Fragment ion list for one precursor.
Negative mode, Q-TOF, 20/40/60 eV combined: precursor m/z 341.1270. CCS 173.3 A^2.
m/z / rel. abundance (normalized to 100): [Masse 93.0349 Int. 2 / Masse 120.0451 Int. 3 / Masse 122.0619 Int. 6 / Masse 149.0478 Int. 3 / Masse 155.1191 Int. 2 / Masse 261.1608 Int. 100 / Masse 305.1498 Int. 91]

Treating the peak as [M+Cl]- leaves a neutral of 341.1270 - 34.9694 = 306.1576 Da.
25 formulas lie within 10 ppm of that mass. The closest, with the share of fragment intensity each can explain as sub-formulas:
C16H22N2O4 -1.2 ppm, 100%
C12H18N8O2 +7.6 ppm, 100%
C14H19FN6O -9.3 ppm, 100%
Fragments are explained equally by C16H22N2O4 and C12H18N8O2; identified formula C16H22N2O4 (-1.2 ppm, RDBE 7).
Fragments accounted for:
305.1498 C16H21N2O4-, loss of hydrogen chloride (ClH)
261.1608 C15H21N2O2-, loss of CHClO2
122.0619 C7H8NO-, loss of C9H14ClNO3
120.0451 C7H6NO-, loss of C9H16ClNO3
Assign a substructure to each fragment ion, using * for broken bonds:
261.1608 *C1c2ccoc2CCN1C(=O)CN1CCC(C)(C)C1
122.0619 *C1c2ccoc2CCN1*
120.0451 *C1c2ccoc2CCN1*
Best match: CC1(C)CCN(CC(=O)N2CCc3occc3C2C(=O)O)C1 [C16H22N2O4]
Note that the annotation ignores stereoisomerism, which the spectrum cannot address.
